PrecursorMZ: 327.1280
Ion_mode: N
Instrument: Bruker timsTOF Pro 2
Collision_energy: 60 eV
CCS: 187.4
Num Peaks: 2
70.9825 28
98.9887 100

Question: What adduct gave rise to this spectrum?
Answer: [M-H]-
Question: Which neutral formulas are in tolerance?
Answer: C16H22ClFN2O2 (-0.3 ppm), C17H20N4OS (-1.5 ppm), C15H25N2O2PS (-6.6 ppm), C12H17F5N4O (+9.2 ppm), C9H16F4N8O (-9.3 ppm); 49 CHNOPSFCl formulas within 10 ppm
Question: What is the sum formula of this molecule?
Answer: C17H20N4OS
Question: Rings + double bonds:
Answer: 10
Question: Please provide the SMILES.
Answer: O=C(c1ccc(CSc2nnc[nH]2)cc1)N1CCCC1C1CC1
Question: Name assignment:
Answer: 3-({[4-(2-cyclopropylpyrrolidine-1-carbonyl)phenyl]methyl}sulfanyl)-4H-1,2,4-triazole
